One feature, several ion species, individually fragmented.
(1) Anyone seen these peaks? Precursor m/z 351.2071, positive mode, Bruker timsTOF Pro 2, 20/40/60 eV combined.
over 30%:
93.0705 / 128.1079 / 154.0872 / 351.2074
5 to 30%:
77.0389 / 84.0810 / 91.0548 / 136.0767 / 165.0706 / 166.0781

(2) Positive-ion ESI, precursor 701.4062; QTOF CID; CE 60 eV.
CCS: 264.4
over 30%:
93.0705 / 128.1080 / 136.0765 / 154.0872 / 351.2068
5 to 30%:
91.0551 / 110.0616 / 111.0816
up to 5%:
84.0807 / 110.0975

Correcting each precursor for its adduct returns 350.1998 from 351.2071 as [M+H]+; 350.1995 from 701.4062 as [2M+H]+.
Write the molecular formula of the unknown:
C22H26N2O2
Which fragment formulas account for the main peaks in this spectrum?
from the [M+H]+ precursor, 154.0872 C8H12NO2+; 128.1079 C7H14NO+; 93.0705 C7H9+; 91.0548 C7H7+; 77.0389 C6H5+
In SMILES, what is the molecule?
O=C(NCCc1cccc(-c2ccccc2)c1)N1C2CCC1CC(O)C2
